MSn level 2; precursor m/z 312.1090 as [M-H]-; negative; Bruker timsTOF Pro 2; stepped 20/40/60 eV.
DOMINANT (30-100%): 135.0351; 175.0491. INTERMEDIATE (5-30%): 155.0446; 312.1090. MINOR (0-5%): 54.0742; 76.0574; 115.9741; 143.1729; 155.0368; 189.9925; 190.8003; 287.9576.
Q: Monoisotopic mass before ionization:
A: 313.1150
Q: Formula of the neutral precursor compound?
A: C13H14F3N5O
Q: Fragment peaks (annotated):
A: 175.0491 C7H6F3N2-, 135.0351 C7H4FN2-
Q: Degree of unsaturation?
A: 8
Q: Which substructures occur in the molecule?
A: urea; pyridine; pyrazole; trifluoromethyl
Q: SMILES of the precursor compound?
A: Cc1cc(NC(=O)NCCc2cn[nH]c2)cnc1C(F)(F)F
